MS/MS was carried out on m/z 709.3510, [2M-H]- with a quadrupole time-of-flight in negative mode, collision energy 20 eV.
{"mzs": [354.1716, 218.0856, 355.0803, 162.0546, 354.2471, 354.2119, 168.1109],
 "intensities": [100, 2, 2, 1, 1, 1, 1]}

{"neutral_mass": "355.1784", "formula": "C21H25NO4", "smiles": "Cc1ccc(C)c(OCC(O)COc2ccc3c(c2)NC(=O)CC3)c1C"}
